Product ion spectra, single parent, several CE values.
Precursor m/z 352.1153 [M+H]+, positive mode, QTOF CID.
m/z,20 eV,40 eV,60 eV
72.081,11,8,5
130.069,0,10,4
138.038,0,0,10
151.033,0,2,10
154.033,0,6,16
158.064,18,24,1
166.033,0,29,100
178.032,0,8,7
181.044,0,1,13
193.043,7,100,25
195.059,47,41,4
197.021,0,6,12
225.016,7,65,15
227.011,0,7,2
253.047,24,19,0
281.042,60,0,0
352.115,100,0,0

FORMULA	C16H21N3O2S2
SMILES	Cc1sc2nc(CSC(C)C(=O)N3CCCC3)[nH]c(=O)c2c1C
